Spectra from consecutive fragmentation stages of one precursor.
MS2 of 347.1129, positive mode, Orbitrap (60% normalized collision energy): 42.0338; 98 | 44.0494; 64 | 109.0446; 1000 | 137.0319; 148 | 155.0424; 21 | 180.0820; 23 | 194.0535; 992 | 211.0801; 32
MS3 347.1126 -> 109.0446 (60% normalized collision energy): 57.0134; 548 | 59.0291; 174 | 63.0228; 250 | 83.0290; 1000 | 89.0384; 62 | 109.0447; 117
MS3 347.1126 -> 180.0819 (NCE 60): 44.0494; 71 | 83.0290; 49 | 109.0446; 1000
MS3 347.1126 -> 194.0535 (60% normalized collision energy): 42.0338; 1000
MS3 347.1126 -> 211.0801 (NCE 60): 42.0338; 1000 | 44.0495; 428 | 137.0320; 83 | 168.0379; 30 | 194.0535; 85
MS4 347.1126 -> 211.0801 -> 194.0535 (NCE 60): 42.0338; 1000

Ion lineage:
C14H15F4N4O2+ -(C7H9F3N4O2)-> C7H6F+
C14H15F4N4O2+ -(C4H4F3N3O)-> C10H11FNO+
C14H15F4N4O2+ -(C8H8FNO)-> C6H7F3N3O+
C14H15F4N4O2+ -(C8H5FO)-> C6H10F3N4O+ -(H3N)-> C6H7F3N3O+
Question: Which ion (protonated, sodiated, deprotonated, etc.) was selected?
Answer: [M+H]+
Question: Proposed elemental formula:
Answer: C14H14F4N4O2
Question: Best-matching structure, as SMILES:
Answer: Cn1c(C(F)(F)F)nn(CCNC(=O)Cc2ccc(F)cc2)c1=O
